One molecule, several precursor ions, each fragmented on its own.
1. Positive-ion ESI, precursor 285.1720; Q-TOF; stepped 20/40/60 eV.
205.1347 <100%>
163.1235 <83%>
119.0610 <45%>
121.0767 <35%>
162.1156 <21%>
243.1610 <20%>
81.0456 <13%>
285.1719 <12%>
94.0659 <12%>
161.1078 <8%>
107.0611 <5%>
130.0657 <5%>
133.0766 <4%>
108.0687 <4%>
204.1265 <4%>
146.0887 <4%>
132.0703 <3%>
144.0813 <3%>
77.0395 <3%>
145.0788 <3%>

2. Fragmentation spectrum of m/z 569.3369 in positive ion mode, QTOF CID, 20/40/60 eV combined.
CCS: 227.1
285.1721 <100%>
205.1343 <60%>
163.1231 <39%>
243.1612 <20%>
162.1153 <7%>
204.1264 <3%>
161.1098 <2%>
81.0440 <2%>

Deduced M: 284.1647 from 285.1720 as [M+H]+; 284.1648 from 569.3369 as [2M+H]+.
FORMULA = C16H20N4O
FRAGMENTS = from the [M+H]+ precursor, 205.1347 C12H17N2O+, 163.1235 C10H15N2+, 162.1156 C10H14N2+, 121.0767 C7H9N2+, 119.0610 C7H7N2+
SMILES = CC(=O)N1CC(C)CN(Cc2cc[nH]n2)c2ccccc21
